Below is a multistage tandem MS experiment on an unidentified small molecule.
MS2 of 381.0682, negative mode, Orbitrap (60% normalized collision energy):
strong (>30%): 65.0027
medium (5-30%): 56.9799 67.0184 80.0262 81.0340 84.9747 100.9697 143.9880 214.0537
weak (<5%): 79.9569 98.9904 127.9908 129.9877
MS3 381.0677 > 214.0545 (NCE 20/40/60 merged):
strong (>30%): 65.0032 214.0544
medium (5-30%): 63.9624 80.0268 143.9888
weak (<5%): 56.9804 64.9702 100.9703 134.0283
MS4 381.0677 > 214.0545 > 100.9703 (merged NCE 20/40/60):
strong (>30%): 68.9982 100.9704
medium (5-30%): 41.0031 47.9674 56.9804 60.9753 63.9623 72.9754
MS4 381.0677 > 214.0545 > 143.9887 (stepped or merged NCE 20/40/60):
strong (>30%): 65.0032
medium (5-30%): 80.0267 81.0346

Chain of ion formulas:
C17H18ClN2O4S- -(C8H6ClNO)-> C9H12NO3S- -(C6H11NO)-> C3HO2S-
C17H18ClN2O4S- -(C8H6ClNO)-> C9H12NO3S- -(C4H8N)-> C5H4O3S-
{"adduct": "[M-H]-", "formula": "C17H19ClN2O4S", "smiles": "Cc1ccc(Cl)cc1NC(=O)c1cc(S(=O)(=O)N2CCCC2)c(C)o1"}
